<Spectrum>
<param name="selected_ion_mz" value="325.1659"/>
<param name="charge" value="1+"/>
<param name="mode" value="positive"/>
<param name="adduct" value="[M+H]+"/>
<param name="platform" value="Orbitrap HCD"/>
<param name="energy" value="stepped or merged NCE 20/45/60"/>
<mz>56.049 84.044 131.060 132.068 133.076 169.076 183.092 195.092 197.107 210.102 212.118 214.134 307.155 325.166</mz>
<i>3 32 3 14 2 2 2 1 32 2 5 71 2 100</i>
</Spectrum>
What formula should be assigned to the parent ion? C18H21N4O2+
Q: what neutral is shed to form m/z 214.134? C5H5NO2
Suggest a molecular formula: C18H20N4O2
How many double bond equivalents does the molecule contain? 11
Substructure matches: amide; lactam; pyridine; piperidine
Structure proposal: O=C1CCC(C(=O)N2CCC(c3ccc4cccnc4n3)CC2)N1
